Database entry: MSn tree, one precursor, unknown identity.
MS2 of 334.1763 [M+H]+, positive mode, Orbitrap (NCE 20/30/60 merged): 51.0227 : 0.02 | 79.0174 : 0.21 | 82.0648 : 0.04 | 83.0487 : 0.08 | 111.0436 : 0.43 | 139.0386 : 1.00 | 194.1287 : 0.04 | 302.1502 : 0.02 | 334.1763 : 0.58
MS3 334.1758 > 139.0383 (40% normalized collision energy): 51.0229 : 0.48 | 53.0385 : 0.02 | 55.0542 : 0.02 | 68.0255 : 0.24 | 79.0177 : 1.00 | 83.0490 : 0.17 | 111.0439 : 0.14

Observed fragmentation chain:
C17H24N3O4+ -(C10H17N3O)-> C7H7O3+
FORMULA: C17H23N3O4
SMILES: C1(c2nnc(C(C)C)o2)CCN(Cc2ccc(C(=O)OC)o2)CC1
